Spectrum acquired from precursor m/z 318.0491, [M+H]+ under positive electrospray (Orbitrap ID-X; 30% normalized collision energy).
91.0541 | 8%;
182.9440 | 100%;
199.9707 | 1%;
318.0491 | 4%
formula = C16H16BrNO
precursor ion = C16H17BrNO+
fragments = 182.9440 C7H4BrO+, 91.0541 C7H7+
diagnostic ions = 91.0541 = benzyl/tropylium
groups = amide, benzene ring, aryl bromide
smiles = O=C(NCCCc1ccccc1)c1ccccc1Br
